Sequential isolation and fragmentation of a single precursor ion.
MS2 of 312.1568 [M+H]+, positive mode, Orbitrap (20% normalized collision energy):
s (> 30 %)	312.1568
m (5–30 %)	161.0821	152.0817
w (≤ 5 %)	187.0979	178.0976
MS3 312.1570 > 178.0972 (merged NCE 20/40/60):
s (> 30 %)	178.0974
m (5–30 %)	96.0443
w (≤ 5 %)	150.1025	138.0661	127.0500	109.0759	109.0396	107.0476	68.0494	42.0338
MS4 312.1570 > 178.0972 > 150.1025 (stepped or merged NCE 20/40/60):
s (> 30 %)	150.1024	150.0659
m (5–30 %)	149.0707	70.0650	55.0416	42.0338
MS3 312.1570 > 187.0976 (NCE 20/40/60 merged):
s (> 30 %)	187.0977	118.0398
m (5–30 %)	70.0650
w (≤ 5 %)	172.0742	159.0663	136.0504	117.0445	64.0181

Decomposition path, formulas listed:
C15H18N7O+ -(C6H6N4)-> C9H12N3O+ -(CO)-> C8H12N3+
C15H18N7O+ -(C5H7N3O)-> C10H11N4+
What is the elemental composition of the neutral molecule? C15H17N7O. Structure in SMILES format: COc1ccnc(N2CCN(c3ncnc4[nH]ccc34)CC2)n1.
